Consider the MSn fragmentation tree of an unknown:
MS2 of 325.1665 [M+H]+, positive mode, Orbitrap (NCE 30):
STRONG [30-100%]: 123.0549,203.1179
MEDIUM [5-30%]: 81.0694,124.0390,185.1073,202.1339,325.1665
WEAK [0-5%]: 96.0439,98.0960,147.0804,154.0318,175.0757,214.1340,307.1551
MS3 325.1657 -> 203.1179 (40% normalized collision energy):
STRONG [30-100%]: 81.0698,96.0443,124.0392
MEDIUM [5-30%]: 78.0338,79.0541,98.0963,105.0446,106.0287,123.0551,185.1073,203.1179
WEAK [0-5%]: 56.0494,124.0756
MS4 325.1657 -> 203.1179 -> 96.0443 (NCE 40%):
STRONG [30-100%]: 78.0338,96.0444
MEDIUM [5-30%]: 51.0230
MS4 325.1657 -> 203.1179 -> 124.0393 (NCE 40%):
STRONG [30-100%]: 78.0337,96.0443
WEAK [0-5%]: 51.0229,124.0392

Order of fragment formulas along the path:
C18H21N4O2+ -(C6H6N2O)-> C12H15N2O+ -(C7H9N)-> C5H6NO+
Question: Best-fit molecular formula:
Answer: C18H20N4O2
Question: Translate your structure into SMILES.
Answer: O=C(NC1CCCCC1NC(=O)c1ccccn1)c1ccccn1
